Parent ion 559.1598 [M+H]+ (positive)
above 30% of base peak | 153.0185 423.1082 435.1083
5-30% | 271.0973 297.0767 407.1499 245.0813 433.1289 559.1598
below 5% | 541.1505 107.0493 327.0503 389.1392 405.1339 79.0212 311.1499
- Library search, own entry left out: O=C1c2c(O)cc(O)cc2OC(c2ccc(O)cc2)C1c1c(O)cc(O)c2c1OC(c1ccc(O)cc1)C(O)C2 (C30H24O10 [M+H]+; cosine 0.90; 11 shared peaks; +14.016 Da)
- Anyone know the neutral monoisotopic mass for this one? 558.1526
- Formula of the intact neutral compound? C31H26O10
- Write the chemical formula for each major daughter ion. 435.1083 C24H19O8+; 423.1082 C23H19O8+; 153.0185 C7H5O4+
- Informative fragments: 107.0493 = hydroxybenzyl
- Compound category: Phenylpropanoids and polyketides > Isoflavonoids > Pyranoisoflavonoids
- Resolved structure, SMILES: COc1ccc(C2Oc3cc(O)cc(O)c3C(=O)C2c2c(O)cc3c(c2O)CC(O)C(c2ccc(O)cc2)O3)cc1
- MS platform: Orbitrap ID-X
- Collision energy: 15% (normalized)
